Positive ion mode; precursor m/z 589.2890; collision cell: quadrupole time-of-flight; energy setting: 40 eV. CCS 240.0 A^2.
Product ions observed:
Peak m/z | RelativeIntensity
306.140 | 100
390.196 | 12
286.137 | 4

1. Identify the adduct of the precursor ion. [2M+Na]+
2. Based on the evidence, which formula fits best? C14H19F2N3O
3. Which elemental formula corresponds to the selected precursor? C28H38F4N6NaO2+
